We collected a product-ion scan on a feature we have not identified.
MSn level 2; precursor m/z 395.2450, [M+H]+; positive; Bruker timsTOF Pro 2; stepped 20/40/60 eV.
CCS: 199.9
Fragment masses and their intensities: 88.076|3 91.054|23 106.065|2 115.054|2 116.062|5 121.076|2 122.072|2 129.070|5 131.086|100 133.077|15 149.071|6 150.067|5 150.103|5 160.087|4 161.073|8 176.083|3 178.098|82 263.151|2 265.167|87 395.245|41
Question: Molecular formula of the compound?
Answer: C23H30N4O2
Question: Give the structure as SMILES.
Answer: O=C(c1c[nH]nc1C1CCCN(C2CCCc3ccccc32)C1)N1CCOCC1
